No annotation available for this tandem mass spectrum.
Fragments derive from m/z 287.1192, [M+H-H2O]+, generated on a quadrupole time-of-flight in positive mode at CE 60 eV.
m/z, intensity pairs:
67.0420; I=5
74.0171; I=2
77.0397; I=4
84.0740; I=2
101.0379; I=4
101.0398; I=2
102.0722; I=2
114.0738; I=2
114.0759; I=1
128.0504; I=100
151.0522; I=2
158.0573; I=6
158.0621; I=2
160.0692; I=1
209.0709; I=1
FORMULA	C16H17FN2O3
SMILES	O=C(Cn1ccc2ccccc2c1=O)N1CC(F)CC1CO
